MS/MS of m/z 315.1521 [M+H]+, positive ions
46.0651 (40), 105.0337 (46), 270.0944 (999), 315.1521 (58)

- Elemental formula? C18H22N2OS
- Molecular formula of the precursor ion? C18H23N2OS+
- Which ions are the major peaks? 270.0944 C16H16NOS+; 105.0337 C7H5O+; 46.0651 C2H8N+
- Candidate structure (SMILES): CN(C)Cc1sc2c(c1NC(=O)c1ccccc1)CCCC2
- Instrument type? Orbitrap ID-X
- CE: 15% (normalized)
